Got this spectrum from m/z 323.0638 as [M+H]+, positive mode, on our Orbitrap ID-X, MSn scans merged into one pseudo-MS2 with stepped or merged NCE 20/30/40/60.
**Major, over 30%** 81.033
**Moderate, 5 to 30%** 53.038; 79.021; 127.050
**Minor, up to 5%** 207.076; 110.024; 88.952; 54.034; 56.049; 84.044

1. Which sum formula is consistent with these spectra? C10H15N2O8P
2. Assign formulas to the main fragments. 127.050 C5H7N2O2+, 81.033 C5H5O+, 53.038 C4H5+
3. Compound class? Nucleosides, nucleotides, and analogues / Pyrimidine nucleotides
4. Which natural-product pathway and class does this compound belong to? Carbohydrates / Nucleosides / Pyrimidine nucleos(t)ides
5. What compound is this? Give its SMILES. Cc1cn(C2CC(O)C(COP(=O)(O)O)O2)c(=O)[nH]c1=O
6. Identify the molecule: 5'-Thymidylic acid
7. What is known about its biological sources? Homo sapiens, Escherichia coli
